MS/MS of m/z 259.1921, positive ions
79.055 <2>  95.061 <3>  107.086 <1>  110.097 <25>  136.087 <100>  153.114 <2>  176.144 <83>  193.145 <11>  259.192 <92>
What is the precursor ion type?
[M+H]+
Molecular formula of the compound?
C15H22N4
Determine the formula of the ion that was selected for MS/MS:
C15H23N4+
Label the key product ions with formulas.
193.145 C10H17N4+; 176.144 C12H18N+; 136.087 C7H10N3+; 110.097 C7H12N+
Substructures:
secondary amine
Structure, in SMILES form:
Cc1nnc2n1CCCC2NCC1CC2C=CC1C2
Instrument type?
Bruker timsTOF Pro 2
Collision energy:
20 eV
Collision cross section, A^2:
166.0
